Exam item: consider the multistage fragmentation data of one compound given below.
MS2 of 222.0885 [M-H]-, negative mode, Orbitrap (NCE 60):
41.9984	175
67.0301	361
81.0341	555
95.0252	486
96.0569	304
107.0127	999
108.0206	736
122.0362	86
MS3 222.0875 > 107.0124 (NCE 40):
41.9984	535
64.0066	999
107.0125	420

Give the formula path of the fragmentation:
C10H12N3O3- -(C6H11O2)-> C4HN3O-
Formula: C10H13N3O3
Smiles: Cn1cc(N2CC(C(=O)O)CCC2=O)cn1
Name: 1-(1-methyl-1H-pyrazol-4-yl)-6-oxopiperidine-3-carboxylic acid
